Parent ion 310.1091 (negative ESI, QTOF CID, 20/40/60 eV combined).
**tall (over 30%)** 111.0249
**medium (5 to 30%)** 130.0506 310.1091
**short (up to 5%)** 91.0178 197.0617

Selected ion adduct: [M-H]-
Candidate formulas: C15H18FNO5 (-1.7 ppm), C13H18ClN5O2 (+4.7 ppm), C16H14FN5O (-6.0 ppm), C11H19F6NS (+6.9 ppm); 43 CHNOPSFCl formulas within 10 ppm
Formula: C15H18FNO5
Calculated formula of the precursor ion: C15H17FNO5-
Groups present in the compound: carboxylic acid; amide; benzene ring; morpholine; aryl fluoride
Structural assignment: O=C(O)C1COCCN1C(=O)CCCOc1ccc(F)cc1
